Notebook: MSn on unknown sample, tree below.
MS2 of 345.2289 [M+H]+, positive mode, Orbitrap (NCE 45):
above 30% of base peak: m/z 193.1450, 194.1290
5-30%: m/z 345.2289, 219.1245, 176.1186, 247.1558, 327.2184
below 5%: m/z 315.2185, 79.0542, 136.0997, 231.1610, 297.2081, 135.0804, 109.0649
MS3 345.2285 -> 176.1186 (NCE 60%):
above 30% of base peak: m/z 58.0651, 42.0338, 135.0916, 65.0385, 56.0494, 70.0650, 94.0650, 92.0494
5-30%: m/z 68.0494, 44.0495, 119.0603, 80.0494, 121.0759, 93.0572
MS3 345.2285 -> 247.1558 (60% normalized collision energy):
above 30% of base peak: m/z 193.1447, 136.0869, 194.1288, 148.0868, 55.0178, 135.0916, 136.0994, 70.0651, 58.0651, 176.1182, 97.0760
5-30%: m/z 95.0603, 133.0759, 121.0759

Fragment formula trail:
C19H29N4O2+ -(C9H15NO2)-> C10H14N3+
C19H29N4O2+ -(C6H10O)-> C13H19N4O+
1. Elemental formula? C19H28N4O2
2. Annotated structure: CN1CCN(c2ccnc(NC(=O)C3CC3C3CCOCC3)c2)CC1
